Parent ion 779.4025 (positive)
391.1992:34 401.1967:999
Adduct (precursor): [2M+Na]+. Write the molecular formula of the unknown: C22H26N4O2. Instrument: Bruker timsTOF Pro 2. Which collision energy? stepped 20/40/60 eV. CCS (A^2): 277.5.
